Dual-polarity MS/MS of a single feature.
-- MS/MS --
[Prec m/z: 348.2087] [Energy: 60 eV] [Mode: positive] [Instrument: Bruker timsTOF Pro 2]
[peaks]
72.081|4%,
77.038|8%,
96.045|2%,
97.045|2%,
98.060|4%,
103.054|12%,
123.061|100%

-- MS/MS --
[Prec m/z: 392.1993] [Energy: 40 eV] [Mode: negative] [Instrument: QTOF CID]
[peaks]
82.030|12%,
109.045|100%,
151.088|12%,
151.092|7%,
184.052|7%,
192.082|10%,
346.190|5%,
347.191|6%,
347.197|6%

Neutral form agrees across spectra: 347.2014 from 348.2087 as [M+H]+; 347.2011 from 392.1993 as [M+HCOO]-.
Formula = C19H26FN3O2
Fragments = from the [M+HCOO]- precursor, 151.092 C10H12F-; 151.088 C8H11N2O-; 109.045 C7H6F-; 82.030 C4H4NO-
Smiles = CCC(NC(=O)NCC1CC(=O)N(C2CC2)C1)c1ccc(C)c(F)c1
